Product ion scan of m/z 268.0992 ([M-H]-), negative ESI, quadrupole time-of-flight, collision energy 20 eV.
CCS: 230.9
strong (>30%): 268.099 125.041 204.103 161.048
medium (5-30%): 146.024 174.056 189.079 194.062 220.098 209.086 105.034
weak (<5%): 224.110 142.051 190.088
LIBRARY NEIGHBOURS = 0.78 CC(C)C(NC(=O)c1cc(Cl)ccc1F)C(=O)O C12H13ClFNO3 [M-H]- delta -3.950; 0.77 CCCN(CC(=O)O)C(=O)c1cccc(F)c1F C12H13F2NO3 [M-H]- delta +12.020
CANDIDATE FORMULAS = C13H16FNO4 (+0.5 ppm), C10H17F2NO5 (-3.7 ppm), C14H17F2NS (+5.6 ppm), C11H15F4NO2 (+9.6 ppm); 21 CHNOPSFCl formulas within 10 ppm
FORMULA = C13H16FNO4
GROUPS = carboxylic acid, amide, methoxy, benzene ring, aryl fluoride
SMILES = COc1ccc(C(=O)NC(C(=O)O)C(C)C)c(F)c1
